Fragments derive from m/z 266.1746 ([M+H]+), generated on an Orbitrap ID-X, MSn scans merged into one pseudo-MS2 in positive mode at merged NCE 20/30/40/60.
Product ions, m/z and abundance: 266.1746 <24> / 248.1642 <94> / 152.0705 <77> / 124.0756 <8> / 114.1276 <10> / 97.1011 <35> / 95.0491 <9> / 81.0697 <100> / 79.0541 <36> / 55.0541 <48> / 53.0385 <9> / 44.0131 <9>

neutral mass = 265.1678
precursor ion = C15H24NO3+
fragments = 248.1642 C15H22NO2+; 152.0705 C8H10NO2+; 81.0697 C6H9+; 79.0541 C6H7+; 55.0541 C4H7+
neutral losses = H2O (water) to 248.1642
formula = C15H23NO3
rdbe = 5
groups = carboxylic acid, amide
smiles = CC1CCC(NC(=O)C2CC=CCC2C(=O)O)CC1
